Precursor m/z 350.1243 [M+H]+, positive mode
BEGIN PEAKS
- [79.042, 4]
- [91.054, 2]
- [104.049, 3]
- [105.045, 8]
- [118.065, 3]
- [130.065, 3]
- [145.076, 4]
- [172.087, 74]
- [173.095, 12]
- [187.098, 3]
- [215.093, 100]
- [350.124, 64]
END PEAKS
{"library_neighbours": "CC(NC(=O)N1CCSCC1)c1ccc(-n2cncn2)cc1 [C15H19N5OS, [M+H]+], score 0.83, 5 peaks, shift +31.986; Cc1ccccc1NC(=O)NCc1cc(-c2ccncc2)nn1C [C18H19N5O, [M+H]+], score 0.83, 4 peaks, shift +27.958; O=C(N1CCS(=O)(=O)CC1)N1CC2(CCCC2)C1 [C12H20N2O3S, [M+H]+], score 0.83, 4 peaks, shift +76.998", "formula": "C18H15N5O3", "smiles": "c1(CNC(=O)c2cc(-c3ccco3)on2)cc(-c2ccncc2)nn1C", "instrument": "Orbitrap ID-X, MSn scans merged into one pseudo-MS2", "collision_energy": "merged NCE 15/20/40/45/60"}
